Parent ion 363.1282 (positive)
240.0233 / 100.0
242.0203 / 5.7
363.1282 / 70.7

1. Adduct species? [M+H]+
2. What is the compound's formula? C20H18N4OS
3. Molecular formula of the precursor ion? C20H19N4OS+
4. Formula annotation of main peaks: 240.0233 C12H6N3OS+
5. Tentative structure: O=C(c1nccnc1-c1nc2ccccc2s1)N1CC2CC=CCC2C1
6. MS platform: Bruker timsTOF Pro 2
7. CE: 20 eV
8. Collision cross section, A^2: 185.1
